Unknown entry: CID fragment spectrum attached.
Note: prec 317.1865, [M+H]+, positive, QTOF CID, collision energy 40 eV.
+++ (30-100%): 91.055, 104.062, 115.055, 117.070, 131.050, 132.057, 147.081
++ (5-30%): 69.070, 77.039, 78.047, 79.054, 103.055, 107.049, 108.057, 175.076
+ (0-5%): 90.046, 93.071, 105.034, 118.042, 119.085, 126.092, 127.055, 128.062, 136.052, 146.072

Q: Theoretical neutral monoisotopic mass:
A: 316.1787
Q: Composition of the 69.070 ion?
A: C5H9+
Q: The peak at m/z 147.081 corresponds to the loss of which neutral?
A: C8H14N2O2
Q: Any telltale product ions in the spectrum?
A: 107.049 = hydroxybenzyl; 91.055 = benzyl/tropylium
Q: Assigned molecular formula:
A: C18H24N2O3
Q: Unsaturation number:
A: 8
Q: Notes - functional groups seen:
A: methoxy, urea, benzene ring, alkyne
Q: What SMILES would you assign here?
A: C#CCOc1cc(CNC(=O)N(C)CC2CCC2)ccc1OC
